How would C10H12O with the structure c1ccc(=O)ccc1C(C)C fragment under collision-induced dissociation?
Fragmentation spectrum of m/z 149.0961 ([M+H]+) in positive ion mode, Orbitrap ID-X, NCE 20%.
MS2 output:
55.0541:147 91.0541:38[C7H7+] 107.0490:375[C7H7O+] 121.0647:50[C8H9O+] 131.0855:39[C10H11+] 134.0726:25[C9H10O+] 149.0961:999[C10H13O+]
